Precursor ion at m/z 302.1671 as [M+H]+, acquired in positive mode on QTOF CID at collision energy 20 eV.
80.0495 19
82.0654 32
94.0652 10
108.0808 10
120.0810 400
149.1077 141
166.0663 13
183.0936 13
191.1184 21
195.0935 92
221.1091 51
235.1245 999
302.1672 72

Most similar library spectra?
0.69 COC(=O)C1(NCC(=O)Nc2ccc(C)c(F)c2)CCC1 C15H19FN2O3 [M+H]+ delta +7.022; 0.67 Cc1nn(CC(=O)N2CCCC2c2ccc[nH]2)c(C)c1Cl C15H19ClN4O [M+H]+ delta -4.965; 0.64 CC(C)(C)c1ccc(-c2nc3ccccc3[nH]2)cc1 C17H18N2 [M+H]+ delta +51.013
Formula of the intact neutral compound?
C17H20FN3O
Give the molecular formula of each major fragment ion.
235.1245 C13H16FN2O+, 149.1077 C9H13N2+, 120.0810 C8H10N+
Q: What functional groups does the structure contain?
amide, tertiary amine, benzene ring, pyrrolidine, aryl fluoride
Record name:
N-(2-fluorophenyl)-3-[2-(1H-pyrrol-2-yl)pyrrolidin-1-yl]propanamide
Structure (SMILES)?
O=C(CCN1CCCC1c1ccc[nH]1)Nc1ccccc1F
